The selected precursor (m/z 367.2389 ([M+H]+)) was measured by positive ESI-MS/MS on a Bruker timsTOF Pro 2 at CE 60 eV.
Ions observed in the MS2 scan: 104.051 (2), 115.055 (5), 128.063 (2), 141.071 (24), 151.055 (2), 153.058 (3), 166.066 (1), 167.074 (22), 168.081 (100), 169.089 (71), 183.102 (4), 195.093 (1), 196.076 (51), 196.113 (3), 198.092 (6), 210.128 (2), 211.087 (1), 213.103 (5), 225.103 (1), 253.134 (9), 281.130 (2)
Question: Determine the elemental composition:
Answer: C23H30N2O2
Question: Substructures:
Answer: amide, benzene ring, pyridine
Question: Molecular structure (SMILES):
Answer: Cc1nc(-c2ccccc2)ccc1C(=O)NCC1CCCOC1C(C)(C)C
Question: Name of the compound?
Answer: N-[(2-tert-butyloxan-3-yl)methyl]-2-methyl-6-phenylpyridine-3-carboxamide
